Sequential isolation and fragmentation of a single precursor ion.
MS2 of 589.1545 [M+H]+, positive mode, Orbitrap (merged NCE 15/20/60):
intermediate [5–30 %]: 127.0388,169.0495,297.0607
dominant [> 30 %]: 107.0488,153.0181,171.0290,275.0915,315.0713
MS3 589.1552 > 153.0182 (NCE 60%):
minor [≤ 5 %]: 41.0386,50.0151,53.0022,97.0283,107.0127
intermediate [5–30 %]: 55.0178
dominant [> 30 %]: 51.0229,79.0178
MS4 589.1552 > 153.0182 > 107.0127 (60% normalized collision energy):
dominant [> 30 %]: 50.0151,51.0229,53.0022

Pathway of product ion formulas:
C28H29O14+ -(C21H24O10)-> C7H5O4+ -(CH2O2)-> C6H3O2+
FORMULA: C28H28O14
CLASS: Flavonoid glycosides
SMILES: c1(O)c(O)cc(C(=O)OCC2OC(Oc3cc(O)c(C(=O)CCc4ccc(O)cc4)c(O)c3)C(O)C(O)C2O)cc1O
